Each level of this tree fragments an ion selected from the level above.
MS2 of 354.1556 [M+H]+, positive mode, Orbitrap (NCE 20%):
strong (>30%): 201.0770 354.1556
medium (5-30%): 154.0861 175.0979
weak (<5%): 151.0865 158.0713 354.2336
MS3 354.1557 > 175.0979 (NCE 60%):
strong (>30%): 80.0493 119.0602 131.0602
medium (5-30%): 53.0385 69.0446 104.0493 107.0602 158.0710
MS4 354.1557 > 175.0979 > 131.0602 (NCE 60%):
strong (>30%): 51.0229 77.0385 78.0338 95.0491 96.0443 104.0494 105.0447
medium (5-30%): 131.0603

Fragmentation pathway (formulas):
C18H20N5O3+ -(C9H9NO3)-> C9H11N4+ -(CH4N2)-> C8H7N2+
Q: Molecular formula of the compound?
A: C18H19N5O3
Q: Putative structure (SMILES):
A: COc1ccc(OC)c(NC(=O)NCc2cccnc2-n2ccnc2)c1
